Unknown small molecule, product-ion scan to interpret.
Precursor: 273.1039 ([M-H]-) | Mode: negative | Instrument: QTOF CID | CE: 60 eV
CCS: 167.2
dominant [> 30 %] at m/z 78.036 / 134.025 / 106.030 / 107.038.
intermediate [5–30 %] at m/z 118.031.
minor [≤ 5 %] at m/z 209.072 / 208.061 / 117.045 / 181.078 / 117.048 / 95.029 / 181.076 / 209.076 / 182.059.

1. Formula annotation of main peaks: 209.072 C13H9N2O-; 134.025 C7H4NO2-; 106.030 C6H4NO-
2. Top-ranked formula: C15H15FN2O2
3. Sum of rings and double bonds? 9
4. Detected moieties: amide, methoxy, aniline nitrogen, benzene ring, aryl fluoride
5. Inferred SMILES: c1ccc(NCC(=O)Nc2ccc(OC)cc2)c(F)c1
6. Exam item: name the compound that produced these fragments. 2-[(2-fluorophenyl)amino]-N-(4-methoxyphenyl)acetamide
